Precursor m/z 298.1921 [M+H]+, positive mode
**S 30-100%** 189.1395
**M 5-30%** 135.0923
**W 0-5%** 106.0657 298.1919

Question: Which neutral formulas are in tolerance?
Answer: C10H25ClFN7 (+1.4 ppm), C15H24FN3O2 (-1.5 ppm), C18H23N3O (+2.4 ppm), C16H28NO2P (-3.2 ppm), C10H27N5O3S (+4.6 ppm); 15 CHNOPSFCl formulas within 10 ppm
Question: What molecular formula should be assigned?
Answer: C18H23N3O
Question: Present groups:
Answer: tertiary amine, pyridine, piperidine
Question: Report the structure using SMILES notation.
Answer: Cc1ccc(CN2CCC(Oc3ncccc3C)CC2)nc1
Question: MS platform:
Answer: Bruker timsTOF Pro 2
Question: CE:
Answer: 20 eV
Question: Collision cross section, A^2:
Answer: 176.5
